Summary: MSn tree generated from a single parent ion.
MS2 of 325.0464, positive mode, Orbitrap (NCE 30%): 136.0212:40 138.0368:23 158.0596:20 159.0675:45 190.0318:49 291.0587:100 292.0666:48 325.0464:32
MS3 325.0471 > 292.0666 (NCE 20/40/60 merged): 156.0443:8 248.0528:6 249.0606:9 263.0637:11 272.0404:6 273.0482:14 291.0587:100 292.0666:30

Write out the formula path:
C17H13N2OS2+ -(HS)-> C17H12N2OS+
ADDUCT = [M+H]+
FORMULA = C17H12N2OS2
SMILES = O=c1cc(CSc2nc3ccccc3s2)c2ccccc2[nH]1
